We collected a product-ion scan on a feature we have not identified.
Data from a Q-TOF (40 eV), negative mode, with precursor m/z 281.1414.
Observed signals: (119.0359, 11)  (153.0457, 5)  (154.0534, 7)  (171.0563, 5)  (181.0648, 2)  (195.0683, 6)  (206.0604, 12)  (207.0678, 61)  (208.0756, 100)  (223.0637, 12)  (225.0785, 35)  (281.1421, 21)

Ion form [M-H]-; neutral M computed as 281.1414 + 1.0073 = 282.1487.
Only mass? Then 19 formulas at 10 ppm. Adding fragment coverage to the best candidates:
C16H18N4O +2.2 ppm, 100%
C8H22N6O3S +4.5 ppm, 96%
C9H15FN10 +7.6 ppm, 100%
In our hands C16H18N4O and C9H15FN10 covered the product ions equally; we went with C16H18N4O (+2.2 ppm, RDBE 10).
Which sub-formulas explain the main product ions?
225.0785 C12H9N4O-, loss of butene (C4H8)
223.0637 C12H7N4O-, loss of C4H10
207.0678 C12H7N4-, loss of C4H10O
154.0534 C10H6N2-, loss of C6H11N2O
119.0359 C5H3N4-, loss of C11H14O
Pretty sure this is 6-({3-[(tert-butoxy)methyl]phenyl}amino)pyrazine-2-carbonitrile, C16H18N4O, SMILES CC(C)(C)OCc1cccc(Nc2cncc(C#N)n2)c1.
